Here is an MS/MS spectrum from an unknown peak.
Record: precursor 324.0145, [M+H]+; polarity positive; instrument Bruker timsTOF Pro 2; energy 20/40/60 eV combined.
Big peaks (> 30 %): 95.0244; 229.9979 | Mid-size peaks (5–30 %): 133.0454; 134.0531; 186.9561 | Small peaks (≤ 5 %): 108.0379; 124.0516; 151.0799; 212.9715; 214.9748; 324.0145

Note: [M+H]+ assumed; M = 324.0145 - 1.0073 = 323.0072 Da.
Elemental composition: C13H11BrFN3O, +0.8 ppm, RDBE 9.
Formulas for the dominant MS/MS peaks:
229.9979 C9H10BrFN+, loss of C4H2N2O
212.9715 C9H7BrF+, loss of C4H5N3O
186.9561 C7H5BrF+, loss of C6H7N3O
134.0531 C9H7F+, loss of C4H5BrN3O
133.0454 C9H6F+, loss of C4H6BrN3O
95.0244 C4H3N2O+, loss of C9H9BrFN
Observed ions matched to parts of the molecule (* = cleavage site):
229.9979 *NC1CC1c1ccc(Br)c(F)c1
212.9715 *C1CC1c1ccc(Br)c(F)c1
186.9561 *C(*)c1ccc(Br)c(F)c1
134.0531 *c1ccc(C2CC2*)cc1F
Pretty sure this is O=C(NC1CC1c1ccc(Br)c(F)c1)c1cn[nH]c1 - formula checks out as C13H11BrFN3O.
Closely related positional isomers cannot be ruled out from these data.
